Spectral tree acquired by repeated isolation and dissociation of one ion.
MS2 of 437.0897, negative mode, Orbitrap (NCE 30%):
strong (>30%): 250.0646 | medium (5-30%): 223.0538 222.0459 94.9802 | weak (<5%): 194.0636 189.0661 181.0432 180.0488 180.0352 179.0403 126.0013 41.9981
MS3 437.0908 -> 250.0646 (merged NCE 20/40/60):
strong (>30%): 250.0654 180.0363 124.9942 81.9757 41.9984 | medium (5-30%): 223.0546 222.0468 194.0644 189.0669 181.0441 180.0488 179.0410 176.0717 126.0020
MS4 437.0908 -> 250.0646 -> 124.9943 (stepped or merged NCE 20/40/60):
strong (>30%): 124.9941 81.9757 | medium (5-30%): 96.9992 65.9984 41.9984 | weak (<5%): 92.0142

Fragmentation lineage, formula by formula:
C19H16F3N4O3S- -(C8H4F3NO)-> C11H12N3O2S- -(C6H9N2O)-> C5H3NOS-
- Ion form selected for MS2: [M-H]-
- Top-ranked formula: C19H17F3N4O3S
- Predicted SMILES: O=C(Cn1ncc2c(c1=O)N(CC1CC1)C(=O)CS2)Nc1ccccc1C(F)(F)F
